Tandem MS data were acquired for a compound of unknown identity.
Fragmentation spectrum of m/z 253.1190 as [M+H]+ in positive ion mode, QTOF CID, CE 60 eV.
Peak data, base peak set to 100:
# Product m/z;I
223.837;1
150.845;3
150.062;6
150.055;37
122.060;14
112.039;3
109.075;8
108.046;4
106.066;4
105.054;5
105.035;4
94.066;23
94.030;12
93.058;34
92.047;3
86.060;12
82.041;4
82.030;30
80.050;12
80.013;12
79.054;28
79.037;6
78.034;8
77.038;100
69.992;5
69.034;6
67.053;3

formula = C12H16N2O4
name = 4-[(4,5,6,7-tetrahydro-1,2-benzoxazol-3-yl)formamido]butanoic acid
smiles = O=C(O)CCCNC(=O)c1noc2c1CCCC2
